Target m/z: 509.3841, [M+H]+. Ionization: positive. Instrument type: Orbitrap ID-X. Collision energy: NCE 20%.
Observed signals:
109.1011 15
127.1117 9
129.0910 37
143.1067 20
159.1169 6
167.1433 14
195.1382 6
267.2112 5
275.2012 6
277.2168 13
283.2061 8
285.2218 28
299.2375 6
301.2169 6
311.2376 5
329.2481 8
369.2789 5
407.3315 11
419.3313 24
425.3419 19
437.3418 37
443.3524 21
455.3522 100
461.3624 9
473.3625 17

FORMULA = C30H52O6
NP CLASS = Terpenoids / Triterpenoids / Lanostane, Tirucallane and Euphane triterpenoids
NAME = Fasciculol C
SMILES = CC(C)(O)C(O)CCC(CO)C1CCC2(C)C3=C(CC(O)C12C)C1(C)CC(O)C(O)C(C)(C)C1CC3
